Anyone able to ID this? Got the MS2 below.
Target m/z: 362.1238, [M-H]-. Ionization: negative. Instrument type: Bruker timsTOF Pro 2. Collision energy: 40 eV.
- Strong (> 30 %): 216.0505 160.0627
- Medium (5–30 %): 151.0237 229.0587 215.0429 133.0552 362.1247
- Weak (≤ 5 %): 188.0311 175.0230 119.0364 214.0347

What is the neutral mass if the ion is [M-H]-? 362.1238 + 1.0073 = 363.1311 Da.
formula_candidates=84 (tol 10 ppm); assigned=C17H16F3N5O; error=+1.1 ppm; rdbe=11
Interpretation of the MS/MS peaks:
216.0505 C7H5F3N5-, loss of C10H10O
160.0627 C7H6N5-, loss of C10H9F3O
Substructures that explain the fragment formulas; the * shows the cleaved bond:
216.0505 *Nc1cc(C)nc2nc(C(F)(F)F)nn12
160.0627 *CNc1cc(C)nc2nc(*)nn12
The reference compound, Cc1cc(NCC2CCOc3ccccc32)n2nc(C(F)(F)F)nc2n1, has the formula C17H16F3N5O.
